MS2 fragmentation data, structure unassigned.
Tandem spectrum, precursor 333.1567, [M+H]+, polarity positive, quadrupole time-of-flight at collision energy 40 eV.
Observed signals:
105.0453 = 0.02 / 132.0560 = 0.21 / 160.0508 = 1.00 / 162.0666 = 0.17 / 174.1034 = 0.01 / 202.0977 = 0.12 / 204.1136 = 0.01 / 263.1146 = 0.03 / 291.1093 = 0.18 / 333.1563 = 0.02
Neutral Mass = 332.1485
Precursor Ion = C16H21N4O4+
Fragments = 291.1093 C13H15N4O4+; 263.1146 C12H15N4O3+; 202.0977 C11H12N3O+; 162.0666 C8H8N3O+; 160.0508 C8H6N3O+; 132.0560 C7H6N3+
Neutral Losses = C3H6 (propene) to 291.1093
Formula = C16H20N4O4
Rdbe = 9
Groups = carboxylic acid; amide; pyridine; morpholine; pyrazole
Smiles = Cc1nc2c(cnn2C(C)C)cc1C(=O)N1CCOC(C(=O)O)C1
